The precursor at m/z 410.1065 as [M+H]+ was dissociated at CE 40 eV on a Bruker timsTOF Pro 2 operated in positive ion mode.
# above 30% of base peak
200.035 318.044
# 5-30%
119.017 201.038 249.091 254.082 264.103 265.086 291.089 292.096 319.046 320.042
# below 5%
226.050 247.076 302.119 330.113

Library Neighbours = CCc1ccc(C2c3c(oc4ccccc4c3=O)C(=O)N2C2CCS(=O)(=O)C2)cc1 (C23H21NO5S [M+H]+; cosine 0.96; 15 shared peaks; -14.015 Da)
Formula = C22H19NO5S
Fragments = 318.044 C15H12NO5S+, 292.096 C18H14NO3+, 291.089 C18H13NO3+, 249.091 C17H13O2+, 200.035 C11H6NO3+
Smiles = Cc1ccc(C2c3c(oc4ccccc4c3=O)C(=O)N2C2CCS(=O)(=O)C2)cc1
